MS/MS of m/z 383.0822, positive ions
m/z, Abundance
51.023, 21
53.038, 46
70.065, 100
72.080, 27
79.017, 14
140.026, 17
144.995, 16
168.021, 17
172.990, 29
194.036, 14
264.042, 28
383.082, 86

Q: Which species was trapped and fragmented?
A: [M+H]+
Q: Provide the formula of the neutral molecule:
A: C17H19ClN2O4S
Q: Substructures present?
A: amide, sulfonamide, benzene ring, pyrrolidine, furan, aryl chloride
Q: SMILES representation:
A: Cc1ccc(Cl)cc1NC(=O)c1cc(S(=O)(=O)N2CCCC2)c(C)o1
Q: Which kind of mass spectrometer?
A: Orbitrap ID-X
Q: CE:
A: merged NCE 20/45/60
